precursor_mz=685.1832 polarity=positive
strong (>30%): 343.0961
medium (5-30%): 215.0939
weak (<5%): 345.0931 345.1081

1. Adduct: [2M+H]+
2. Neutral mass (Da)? 342.0884
3. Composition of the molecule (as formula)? C17H15ClN4O2
4. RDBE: 12
5. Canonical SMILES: Cn1cnnc1-c1cccc(NC(=O)COc2ccccc2Cl)c1
6. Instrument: Bruker timsTOF Pro 2
7. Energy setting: 20/40/60 eV combined
8. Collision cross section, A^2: 248.3
